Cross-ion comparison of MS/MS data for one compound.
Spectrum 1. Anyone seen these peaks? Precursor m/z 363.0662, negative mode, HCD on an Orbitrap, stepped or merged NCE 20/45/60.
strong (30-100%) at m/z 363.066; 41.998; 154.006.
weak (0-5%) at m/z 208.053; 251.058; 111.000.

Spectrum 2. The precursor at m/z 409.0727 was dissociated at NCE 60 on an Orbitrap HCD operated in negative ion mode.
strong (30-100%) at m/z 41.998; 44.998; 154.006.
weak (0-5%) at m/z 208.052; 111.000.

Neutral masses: 364.0735 from 363.0662 as [M-H]-; 364.0745 from 409.0727 as [M+HCOO]-.
Question: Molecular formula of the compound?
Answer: C18H18Cl2N2O2
Question: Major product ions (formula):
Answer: from the [M+HCOO]- precursor, 41.998 CNO-
Question: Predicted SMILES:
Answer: O=C(NCCCCNC(=O)c1cccc(Cl)c1)c1cccc(Cl)c1
